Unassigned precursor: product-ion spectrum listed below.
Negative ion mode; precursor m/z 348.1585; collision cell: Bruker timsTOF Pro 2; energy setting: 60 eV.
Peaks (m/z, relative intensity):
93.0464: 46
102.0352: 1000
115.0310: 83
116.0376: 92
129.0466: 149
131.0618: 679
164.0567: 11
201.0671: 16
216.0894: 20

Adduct [M-H]- -> M = 348.1585 + 1.0073 = 349.1658 Da
50 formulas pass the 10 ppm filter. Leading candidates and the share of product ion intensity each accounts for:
C15H20FN7O2 -1.4 ppm, 100%
C18H19N7O +1.9 ppm, 100%
C18H27N3S2 +3.3 ppm, 100%
C13H19F4N7 +5.6 ppm, 100%
C17H23N3O5 +5.7 ppm, 100%
Fragment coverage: C18H19N7O equals C18H27N3S2. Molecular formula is C18H19N7O (+1.9 ppm, RDBE 13).
Subformula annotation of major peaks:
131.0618 C8H7N2-, loss of C10H11N5O
129.0466 C8H5N2-, loss of C10H13N5O
116.0376 C7H4N2-, loss of C11H14N5O
115.0310 C7H3N2-, loss of C11H15N5O
102.0352 C7H4N-, loss of C11H14N6O
Putative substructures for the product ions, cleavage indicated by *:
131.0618 *N(C)c1cccc(C#N)c1
129.0466 *N(C)c1cccc(C#N)c1
116.0376 *N(*)c1cccc(C#N)c1
115.0310 *N(*)c1cccc(C#N)c1
We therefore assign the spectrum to CN(c1cccc(C#N)c1)C1CCN(c2nc3c(cnn3C)c(=O)[nH]2)C1, a compound of formula C18H19N7O.
